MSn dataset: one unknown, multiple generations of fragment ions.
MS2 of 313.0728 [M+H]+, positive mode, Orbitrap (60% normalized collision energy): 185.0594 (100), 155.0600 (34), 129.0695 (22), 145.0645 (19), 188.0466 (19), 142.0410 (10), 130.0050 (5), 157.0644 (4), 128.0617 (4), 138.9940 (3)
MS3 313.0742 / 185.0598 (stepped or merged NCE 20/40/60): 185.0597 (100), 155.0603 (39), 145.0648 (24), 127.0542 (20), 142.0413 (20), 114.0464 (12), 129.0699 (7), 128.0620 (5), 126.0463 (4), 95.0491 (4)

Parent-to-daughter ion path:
C17H14ClN2O2+, minus C5H5ClN2 gives C12H9O2+
Q: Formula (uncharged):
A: C17H13ClN2O2
Q: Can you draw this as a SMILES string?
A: COc1cc2ccccc2cc1C(=O)Nc1ccc(Cl)cn1
